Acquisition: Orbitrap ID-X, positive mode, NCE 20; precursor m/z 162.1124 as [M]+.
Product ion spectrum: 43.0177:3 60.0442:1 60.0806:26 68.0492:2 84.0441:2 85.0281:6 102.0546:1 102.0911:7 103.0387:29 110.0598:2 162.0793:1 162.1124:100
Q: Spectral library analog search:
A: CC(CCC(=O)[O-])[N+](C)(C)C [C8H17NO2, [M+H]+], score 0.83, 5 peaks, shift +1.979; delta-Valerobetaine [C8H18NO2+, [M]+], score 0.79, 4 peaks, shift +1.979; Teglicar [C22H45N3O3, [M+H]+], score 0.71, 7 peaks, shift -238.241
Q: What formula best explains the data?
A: C7H16NO3+
Q: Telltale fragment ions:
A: 85.0281 = acylcarnitine marker; 60.0806 = protonated trimethylamine
Q: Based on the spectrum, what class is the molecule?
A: Quaternary ammonium salts
Q: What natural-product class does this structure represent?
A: Fatty acids; Fatty esters
Q: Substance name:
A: L-carnitine
Q: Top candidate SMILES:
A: C[N+](C)(C)CC(O)CC(=O)O
Q: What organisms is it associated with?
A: Homo sapiens, Caenorhabditis elegans
